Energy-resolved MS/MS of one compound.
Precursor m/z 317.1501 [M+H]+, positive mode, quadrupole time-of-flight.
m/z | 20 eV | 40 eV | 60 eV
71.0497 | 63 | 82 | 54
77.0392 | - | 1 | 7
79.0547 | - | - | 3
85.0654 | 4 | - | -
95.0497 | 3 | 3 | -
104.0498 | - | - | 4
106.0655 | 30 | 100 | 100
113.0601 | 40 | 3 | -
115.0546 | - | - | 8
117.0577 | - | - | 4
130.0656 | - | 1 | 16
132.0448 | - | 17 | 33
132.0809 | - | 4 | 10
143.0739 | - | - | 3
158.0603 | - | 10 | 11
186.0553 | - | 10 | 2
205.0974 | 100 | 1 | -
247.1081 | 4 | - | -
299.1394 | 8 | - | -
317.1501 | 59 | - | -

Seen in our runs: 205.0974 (C11H13N2O2+) tops the low-energy scan, 106.0655 (C7H8N+) tops the high-energy scan.
FRAGMENTS: 205.0974 C11H13N2O2+, 186.0553 C11H8NO2+, 158.0603 C10H8NO+, 132.0809 C9H10N+, 132.0448 C8H6NO+, 130.0656 C9H8N+, 113.0601 C6H9O2+, 106.0655 C7H8N+
FORMULA: C17H20N2O4
SMILES: C1(=O)NC(=O)CC1Cc1ccc(NC(=O)CC2CCCO2)cc1
NAME: N-{4-[(2,5-dioxopyrrolidin-3-yl)methyl]phenyl}-2-(oxolan-2-yl)acetamide
